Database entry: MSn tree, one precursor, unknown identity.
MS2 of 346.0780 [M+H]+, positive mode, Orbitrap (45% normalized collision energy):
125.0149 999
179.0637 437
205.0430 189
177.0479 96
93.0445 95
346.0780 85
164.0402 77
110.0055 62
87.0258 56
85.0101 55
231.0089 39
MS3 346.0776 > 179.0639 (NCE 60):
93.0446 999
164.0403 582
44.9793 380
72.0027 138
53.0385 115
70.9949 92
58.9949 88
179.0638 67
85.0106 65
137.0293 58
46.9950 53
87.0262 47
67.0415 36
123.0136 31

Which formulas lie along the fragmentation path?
C17H17ClN3OS+ -(C8H6ClNO)-> C9H11N2S+
formula: C17H16ClN3OS
smiles: CCc1nc(-n2cccc2)sc1C(=O)NCc1ccccc1Cl
